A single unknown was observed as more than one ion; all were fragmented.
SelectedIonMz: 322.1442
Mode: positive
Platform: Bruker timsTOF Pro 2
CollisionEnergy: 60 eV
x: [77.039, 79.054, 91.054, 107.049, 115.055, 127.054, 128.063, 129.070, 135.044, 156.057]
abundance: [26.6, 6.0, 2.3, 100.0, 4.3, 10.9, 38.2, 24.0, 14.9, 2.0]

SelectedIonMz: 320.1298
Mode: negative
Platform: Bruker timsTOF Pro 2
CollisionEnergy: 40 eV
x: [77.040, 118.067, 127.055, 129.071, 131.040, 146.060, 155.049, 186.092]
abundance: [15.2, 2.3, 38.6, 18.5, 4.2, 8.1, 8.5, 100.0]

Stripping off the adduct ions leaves 321.1369 from 322.1442 as [M+H]+; 321.1371 from 320.1298 as [M-H]-.
1. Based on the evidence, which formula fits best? C20H19NO3
2. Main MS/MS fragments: from the [M-H]- precursor, 186.092 C12H12NO-, 155.049 C11H7O-, 129.071 C10H9-, 127.055 C10H7-, 77.040 C6H5-
3. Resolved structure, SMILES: N(C)(Cc1ccc(C(=O)O)cc1)C(=O)C1C2Cc3ccccc3C21
4. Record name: 4-[(1-{1H,1aH,6H,6aH-cyclopropa[a]inden-1-yl}-N-methylformamido)methyl]benzoic acid
